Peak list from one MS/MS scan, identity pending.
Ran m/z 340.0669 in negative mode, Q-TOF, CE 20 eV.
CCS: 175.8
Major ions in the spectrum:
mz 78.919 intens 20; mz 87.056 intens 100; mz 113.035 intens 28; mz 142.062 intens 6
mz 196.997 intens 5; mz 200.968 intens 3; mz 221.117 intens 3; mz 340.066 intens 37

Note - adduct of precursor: [M-H]-. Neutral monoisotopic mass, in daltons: 341.0739. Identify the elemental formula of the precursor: C14H19BrN3O2-. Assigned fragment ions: 196.997 C9H10Br-; 142.062 C5H8N3O2-; 113.035 C4H5N2O2-; 87.056 C3H7N2O-; 78.919 Br-. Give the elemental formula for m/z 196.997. C9H10Br-. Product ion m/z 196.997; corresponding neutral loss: C5H9N3O2. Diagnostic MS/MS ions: 78.919 = bromide. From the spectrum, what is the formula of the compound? C14H20BrN3O2. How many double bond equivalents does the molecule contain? 6. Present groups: amide, urea, benzene ring, aryl bromide. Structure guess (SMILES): CNC(=O)CNC(=O)NCC(C)(C)c1cccc(Br)c1. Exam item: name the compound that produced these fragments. 2-({[2-(3-bromophenyl)-2-methylpropyl]carbamoyl}amino)-N-methylacetamide.
